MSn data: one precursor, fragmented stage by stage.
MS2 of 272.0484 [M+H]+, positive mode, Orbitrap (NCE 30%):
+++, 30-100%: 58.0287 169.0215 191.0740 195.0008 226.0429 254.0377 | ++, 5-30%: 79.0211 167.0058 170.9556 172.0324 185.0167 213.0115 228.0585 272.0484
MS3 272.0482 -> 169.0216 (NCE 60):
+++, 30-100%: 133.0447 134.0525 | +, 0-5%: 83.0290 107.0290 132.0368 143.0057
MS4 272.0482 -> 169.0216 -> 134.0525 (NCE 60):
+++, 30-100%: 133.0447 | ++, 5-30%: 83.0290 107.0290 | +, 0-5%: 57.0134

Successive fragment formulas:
C12H12ClFNO3+ -(C3H5NO3)-> C9H7ClF+ -(Cl)-> C9H7F+
1. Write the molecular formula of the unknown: C12H11ClFNO3
2. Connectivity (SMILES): CN1C(=O)CC(C(=O)O)C1c1ccc(Cl)c(F)c1
